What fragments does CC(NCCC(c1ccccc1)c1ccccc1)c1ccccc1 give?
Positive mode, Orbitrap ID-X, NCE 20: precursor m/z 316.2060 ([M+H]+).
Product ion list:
Tall: [212.143 [C15H18N+]; 105.070 [C8H9+]]
Medium: [316.206 [C23H26N+]]
Short: [195.117 [C15H15+]; 167.085 [C13H11+]; 117.070 [C9H9+]; 91.054 [C7H7+]]
